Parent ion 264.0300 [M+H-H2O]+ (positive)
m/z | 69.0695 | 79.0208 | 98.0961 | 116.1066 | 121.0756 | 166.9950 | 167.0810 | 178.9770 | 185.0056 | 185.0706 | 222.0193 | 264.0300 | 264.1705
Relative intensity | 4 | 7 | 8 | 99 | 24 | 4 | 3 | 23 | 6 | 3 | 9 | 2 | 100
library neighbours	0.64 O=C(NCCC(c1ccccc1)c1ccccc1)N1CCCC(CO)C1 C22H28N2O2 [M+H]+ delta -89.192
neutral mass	281.0333
formula	C10H10F3NO3S
instrument	Orbitrap ID-X
collision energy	20% (normalized)
